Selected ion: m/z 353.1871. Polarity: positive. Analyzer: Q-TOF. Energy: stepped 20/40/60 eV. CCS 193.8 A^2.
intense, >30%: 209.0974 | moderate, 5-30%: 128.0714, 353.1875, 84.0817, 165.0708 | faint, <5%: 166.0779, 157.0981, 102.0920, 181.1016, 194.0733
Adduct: [M+H]+
Formula: C21H24N2O3
Smiles: O=C(NCc1ccc(-c2ccc3c(c2)CCO3)cc1)N1CCCC(O)C1
